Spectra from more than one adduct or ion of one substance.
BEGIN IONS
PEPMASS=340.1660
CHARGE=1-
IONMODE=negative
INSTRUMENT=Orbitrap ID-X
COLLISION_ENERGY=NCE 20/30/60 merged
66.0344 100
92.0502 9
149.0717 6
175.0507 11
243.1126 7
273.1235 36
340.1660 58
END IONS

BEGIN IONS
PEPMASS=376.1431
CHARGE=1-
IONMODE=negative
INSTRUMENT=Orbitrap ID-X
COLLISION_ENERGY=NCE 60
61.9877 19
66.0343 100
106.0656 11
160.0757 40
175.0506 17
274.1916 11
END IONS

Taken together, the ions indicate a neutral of 341.1733 from 340.1660 as [M-H]-, 341.1737 from 376.1431 as [M+Cl]-.
Formula	C19H23N3O3
Fragments	from the [M+Cl]- precursor, 175.0506 C9H7N2O2-; 106.0656 C7H8N-; 66.0343 C4H4N-
Name	N-methyl-3-({[4-(1H-pyrrol-1-yl)tetrahydro-2H-pyran-4-yl]acetyl}amino)benzamide
Smiles	CNC(=O)c1cccc(NC(=O)CC2(n3cccc3)CCOCC2)c1
